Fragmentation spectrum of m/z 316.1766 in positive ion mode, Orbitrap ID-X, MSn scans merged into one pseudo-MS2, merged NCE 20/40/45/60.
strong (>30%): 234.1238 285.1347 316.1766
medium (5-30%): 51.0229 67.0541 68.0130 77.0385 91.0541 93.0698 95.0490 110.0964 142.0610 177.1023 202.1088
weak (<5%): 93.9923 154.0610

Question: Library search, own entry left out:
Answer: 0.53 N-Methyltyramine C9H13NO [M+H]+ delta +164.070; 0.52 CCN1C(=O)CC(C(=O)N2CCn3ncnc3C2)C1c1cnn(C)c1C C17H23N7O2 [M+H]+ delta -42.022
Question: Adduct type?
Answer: [M+H]+
Question: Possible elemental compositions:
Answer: C16H21N5O2 (-0.6 ppm), C13H25ClF3N3 (+1.3 ppm), C11H22ClN9 (+2.1 ppm); 12 CHNOPSFCl formulas within 5 ppm
Question: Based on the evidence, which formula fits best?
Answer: C16H21N5O2
Question: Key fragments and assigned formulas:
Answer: 285.1347 C15H17N4O2+, 234.1238 C12H16N3O2+, 142.0610 C5H8N3O2+, 93.0698 C7H9+, 67.0541 C5H7+
Question: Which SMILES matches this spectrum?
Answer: Cc1cnn(C2CC3CCC(C2)N3c2cc(=O)n(C)c(=O)[nH]2)c1
